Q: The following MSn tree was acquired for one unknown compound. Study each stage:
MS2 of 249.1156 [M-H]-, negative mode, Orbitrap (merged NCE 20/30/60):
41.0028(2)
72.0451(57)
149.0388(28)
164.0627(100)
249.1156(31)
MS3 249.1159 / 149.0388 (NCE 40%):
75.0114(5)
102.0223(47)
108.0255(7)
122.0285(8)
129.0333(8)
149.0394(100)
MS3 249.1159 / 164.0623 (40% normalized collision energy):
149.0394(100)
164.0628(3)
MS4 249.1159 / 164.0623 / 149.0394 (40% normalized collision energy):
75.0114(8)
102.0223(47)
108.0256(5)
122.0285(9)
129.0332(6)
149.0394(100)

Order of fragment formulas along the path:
C12H14FN4O-, minus C4H7NO gives C8H7FN3-, minus CH3 gives C7H4FN3-
What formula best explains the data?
C12H15FN4O
Please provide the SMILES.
CNC(=O)CCNc1nc2ccc(F)cc2n1C
